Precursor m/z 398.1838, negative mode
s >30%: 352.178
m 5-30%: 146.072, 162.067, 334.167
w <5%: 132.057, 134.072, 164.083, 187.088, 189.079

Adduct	[M+HCOO]-
Candidate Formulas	C19H23N5O2 (+1.2 ppm), C18H28ClN3O2 (-4.0 ppm), C17H33Cl2NO2 (-9.2 ppm); 34 CHNOPSFCl formulas within 10 ppm
Formula	C19H23N5O2
Fragments	352.178 C19H22N5O2-, 334.167 C19H20N5O-, 187.088 C11H11N2O-, 164.083 C8H10N3O-, 162.067 C8H8N3O-, 146.072 C8H8N3-, 134.072 C7H8N3-
Groups	amide; alcohol; benzene ring; indole
Smiles	CCn1cc(C(=O)NCC2CC(c3nnc[nH]3)CC2O)c2ccccc21
Instrument	Bruker timsTOF Pro 2
Collision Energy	stepped 20/40/60 eV
Ccs	192.6
